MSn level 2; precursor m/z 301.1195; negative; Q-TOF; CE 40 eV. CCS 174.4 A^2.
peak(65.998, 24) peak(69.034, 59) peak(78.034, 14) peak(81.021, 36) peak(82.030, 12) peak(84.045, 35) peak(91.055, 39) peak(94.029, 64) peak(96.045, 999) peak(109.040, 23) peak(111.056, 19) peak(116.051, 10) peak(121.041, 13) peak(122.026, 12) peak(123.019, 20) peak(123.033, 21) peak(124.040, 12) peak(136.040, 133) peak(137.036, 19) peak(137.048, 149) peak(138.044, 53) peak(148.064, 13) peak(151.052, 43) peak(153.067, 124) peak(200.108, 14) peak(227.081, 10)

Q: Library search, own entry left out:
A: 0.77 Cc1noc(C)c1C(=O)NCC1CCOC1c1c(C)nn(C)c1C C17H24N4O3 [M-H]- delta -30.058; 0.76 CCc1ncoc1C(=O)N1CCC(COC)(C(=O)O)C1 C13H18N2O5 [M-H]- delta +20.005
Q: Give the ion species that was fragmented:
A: [M-H]-
Q: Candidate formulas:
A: C16H18N2O4 (+0.4 ppm), C9H18N8O2S (-1.9 ppm), C9H15F5N6 (-3.5 ppm), C12H25F2O2PS (-4.4 ppm), C19H17F3 (-4.8 ppm); 41 CHNOPSFCl formulas within 10 ppm
Q: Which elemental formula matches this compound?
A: C16H18N2O4
Q: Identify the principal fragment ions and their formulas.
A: 137.048 C7H7NO2-; 136.040 C7H6NO2-; 96.045 C5H6NO-
Q: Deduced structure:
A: Cc1noc(C)c1C(=O)N(CCc1ccccc1)CC(=O)O
